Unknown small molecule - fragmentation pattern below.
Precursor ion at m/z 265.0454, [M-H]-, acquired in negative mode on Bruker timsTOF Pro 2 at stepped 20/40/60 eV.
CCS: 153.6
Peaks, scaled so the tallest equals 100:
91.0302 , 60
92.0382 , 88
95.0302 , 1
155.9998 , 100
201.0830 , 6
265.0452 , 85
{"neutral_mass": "266.0525", "precursor_ion": "C12H10FN2O2S-", "fragments": "155.9998 C5H4N2O2S-, 92.0382 C5H4N2-, 91.0302 C5H3N2-", "formula": "C12H11FN2O2S", "rdbe": "8", "groups": "sulfonamide; benzene ring; pyridine; aryl fluoride", "smiles": "O=S(=O)(Cc1ccc(F)cc1)Nc1cccnc1"}
